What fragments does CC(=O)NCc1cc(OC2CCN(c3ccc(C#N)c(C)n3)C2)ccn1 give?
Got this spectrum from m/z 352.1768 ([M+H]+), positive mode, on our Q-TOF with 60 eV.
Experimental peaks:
<peaks>
  <ion mz="90.035" int="25" ion="C6H4N+"/>
  <ion mz="108.045" int="85" ion="C6H6NO+"/>
  <ion mz="117.046" int="100" ion="C7H5N2+"/>
  <ion mz="125.072" int="44" ion="C6H9N2O+"/>
  <ion mz="158.072" int="30" ion="C9H8N3+"/>
  <ion mz="171.080" int="37"/>
  <ion mz="184.088" int="21" ion="C11H10N3+"/>
  <ion mz="186.103" int="57" ion="C11H12N3+"/>
</peaks>
